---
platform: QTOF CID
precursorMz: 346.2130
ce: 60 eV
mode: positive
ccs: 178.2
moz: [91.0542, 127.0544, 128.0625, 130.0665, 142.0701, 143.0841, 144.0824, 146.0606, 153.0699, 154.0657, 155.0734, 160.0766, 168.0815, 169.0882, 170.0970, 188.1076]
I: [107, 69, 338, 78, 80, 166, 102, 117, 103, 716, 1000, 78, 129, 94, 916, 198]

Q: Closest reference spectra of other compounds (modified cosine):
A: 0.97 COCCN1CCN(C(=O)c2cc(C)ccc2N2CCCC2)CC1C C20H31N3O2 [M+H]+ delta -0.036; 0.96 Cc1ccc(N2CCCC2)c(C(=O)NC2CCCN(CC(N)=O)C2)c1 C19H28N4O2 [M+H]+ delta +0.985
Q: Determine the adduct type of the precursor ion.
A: [M+H]+
Q: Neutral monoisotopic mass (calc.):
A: 345.2052
Q: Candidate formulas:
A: C19H27N3O3 (+1.4 ppm), C16H31ClF3NO (+3.2 ppm), C9H28FN9O2S (-3.9 ppm), C12H24FN9O2 (+5.9 ppm), C19H30ClF2N (+6.5 ppm); 27 CHNOPSFCl formulas within 10 ppm
Q: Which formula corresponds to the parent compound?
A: C19H27N3O3
Q: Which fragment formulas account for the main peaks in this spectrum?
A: 188.1076 C12H14NO+; 170.0970 C12H12N+; 155.0734 C11H9N+; 154.0657 C11H8N+; 128.0625 C10H8+
Q: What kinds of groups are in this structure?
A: amide; alcohol; aniline nitrogen; benzene ring; piperidine; pyrrolidine
Q: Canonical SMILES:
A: Cc1ccc(N2CCCC2)c(C(=O)N2CCCC(O)(CC(N)=O)C2)c1
